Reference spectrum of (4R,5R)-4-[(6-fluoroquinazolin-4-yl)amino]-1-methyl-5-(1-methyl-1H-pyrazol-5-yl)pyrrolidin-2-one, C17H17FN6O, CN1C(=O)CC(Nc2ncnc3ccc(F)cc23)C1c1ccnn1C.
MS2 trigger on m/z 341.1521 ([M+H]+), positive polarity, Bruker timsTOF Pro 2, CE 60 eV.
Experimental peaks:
105.0457 ; intensité 36 / 119.0611 ; intensité 53 / 147.0373 ; intensité 100 / 148.0433 ; intensité 52 / 164.0626 ; intensité 74 / 174.0476 ; intensité 59 / 226.0765 ; intensité 35 / 266.0845 ; intensité 41
Ion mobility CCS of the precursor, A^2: 182.3
